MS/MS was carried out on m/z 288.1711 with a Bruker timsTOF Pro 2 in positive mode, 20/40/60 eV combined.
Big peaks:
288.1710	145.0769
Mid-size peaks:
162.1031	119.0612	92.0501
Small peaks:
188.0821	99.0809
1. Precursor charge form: [M+H]+
2. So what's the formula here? C16H21N3O2
3. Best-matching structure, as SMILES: Cc1cccn2cc(CNC(=O)C3CCCOC3C)nc12
